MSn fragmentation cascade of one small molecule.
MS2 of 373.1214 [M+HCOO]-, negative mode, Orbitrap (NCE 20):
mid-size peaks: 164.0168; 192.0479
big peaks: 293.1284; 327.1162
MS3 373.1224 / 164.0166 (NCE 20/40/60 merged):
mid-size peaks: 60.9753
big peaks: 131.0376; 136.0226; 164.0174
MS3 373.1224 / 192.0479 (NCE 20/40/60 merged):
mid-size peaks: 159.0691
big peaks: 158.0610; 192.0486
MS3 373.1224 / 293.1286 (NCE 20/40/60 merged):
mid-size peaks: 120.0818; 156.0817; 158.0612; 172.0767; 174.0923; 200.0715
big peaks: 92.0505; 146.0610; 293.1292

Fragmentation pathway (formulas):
C19H21N2O4S-, minus C11H15NO3 gives C8H6NOS-
C19H21N2O4S-, minus C9H11NO3 gives C10H10NOS-
formula	C18H20N2O2S
smiles	Cc1ccc(NC(=O)CSCC(=O)Nc2ccccc2)c(C)c1
